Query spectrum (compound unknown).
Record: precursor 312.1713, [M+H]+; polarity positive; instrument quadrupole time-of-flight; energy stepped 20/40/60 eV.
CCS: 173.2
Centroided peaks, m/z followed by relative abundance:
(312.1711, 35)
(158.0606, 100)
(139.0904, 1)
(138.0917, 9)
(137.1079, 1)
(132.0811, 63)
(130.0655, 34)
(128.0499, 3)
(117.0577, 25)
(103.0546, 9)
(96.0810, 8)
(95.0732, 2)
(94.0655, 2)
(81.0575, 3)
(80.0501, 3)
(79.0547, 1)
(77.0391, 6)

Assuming [M+H]+, what neutral mass results? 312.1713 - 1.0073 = 311.1640 Da.
For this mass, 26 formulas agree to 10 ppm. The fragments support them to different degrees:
C18H21N3O2 +2.1 ppm, 99%
C8H22FN9OS -3.8 ppm, 95%
C11H18FN9O +7.0 ppm, 99%
Parsimony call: C18H21N3O2 (+2.1 ppm, RDBE 10) beats C11H18FN9O, which covers the fragments equally but needs more heteroatom kinds.
Product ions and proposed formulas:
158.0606 C10H8NO+, loss of C8H14N2O
138.0917 C8H12NO+, loss of C10H10N2O
132.0811 C9H10N+, loss of C9H12N2O2
130.0655 C9H8N+, loss of C9H14N2O2
128.0499 C9H6N+, loss of C9H16N2O2
117.0577 C8H7N+, loss of C10H15N2O2
96.0810 C6H10N+, loss of C12H12N2O2
81.0575 C5H7N+, loss of C13H15N2O2
The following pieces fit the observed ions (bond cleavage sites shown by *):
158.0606 *C(=O)c1cc2c(C)cccn2c1
138.0917 *CC(C)c1c(C)noc1C
132.0811 *c1cc2c(C)cccn2c1
130.0655 *c1cc2c(C)cccn2c1
Compound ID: N-[2-(3,5-dimethyl-1,2-oxazol-4-yl)propyl]-8-methylindolizine-2-carboxamide; molecular formula C18H21N3O2; SMILES C(NC(=O)c1cc2c(C)cccn2c1)C(C)c1c(C)noc1C
